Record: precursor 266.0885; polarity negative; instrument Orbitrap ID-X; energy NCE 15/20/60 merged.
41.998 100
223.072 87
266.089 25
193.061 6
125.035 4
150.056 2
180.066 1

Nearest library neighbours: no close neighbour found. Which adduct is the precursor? [M-H]-. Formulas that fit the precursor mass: C9H17NO8 (+1.3 ppm), C10H21NO3S2 (-1.9 ppm), C10H16ClF2N3O (+2.9 ppm), C10H13N5O4 (-3.7 ppm); 9 CHNOPSFCl formulas within 5 ppm. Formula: C10H13N5O4. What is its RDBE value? 7. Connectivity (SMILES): Cc1cn(C2CC(N=[N+]=[N-])C(CO)O2)c(=O)[nH]c1=O. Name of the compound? zidovudine [azt].
